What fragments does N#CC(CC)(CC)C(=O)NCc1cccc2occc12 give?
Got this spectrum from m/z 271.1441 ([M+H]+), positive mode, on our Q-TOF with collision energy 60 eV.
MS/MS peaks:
<mz>77.0395 102.0473 103.0550 131.0498</mz>
<I>0.37 0.06 0.19 1.00</I>
<label>"C6H5+" "C8H6+" "C8H7+" "C9H7O+"</label>
